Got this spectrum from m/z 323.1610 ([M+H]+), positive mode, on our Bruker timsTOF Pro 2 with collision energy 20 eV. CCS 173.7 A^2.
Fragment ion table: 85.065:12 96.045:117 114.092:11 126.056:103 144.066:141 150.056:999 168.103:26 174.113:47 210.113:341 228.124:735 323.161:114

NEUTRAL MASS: 322.1529
PRECURSOR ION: C16H23N2O5+
FRAGMENTS: 228.124 C11H18NO4+, 210.113 C11H16NO3+, 150.056 C8H8NO2+, 144.066 C6H10NO3+, 96.045 C5H6NO+
FORMULA: C16H22N2O5
RDBE: 7
GROUPS: carboxylic acid, amide, pyridine
SMILES: O=C(O)CCN(C(=O)CCn1ccccc1=O)C1CCOCC1
